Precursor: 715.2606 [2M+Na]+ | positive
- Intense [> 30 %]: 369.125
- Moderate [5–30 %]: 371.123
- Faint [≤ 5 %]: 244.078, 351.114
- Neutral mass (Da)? 346.1351
- Molecular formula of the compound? C18H22N2O3S
- Anyone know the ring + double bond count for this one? 9
- Instrument: Bruker timsTOF Pro 2
- Collision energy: 20/40/60 eV combined
- Collision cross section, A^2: 270.3
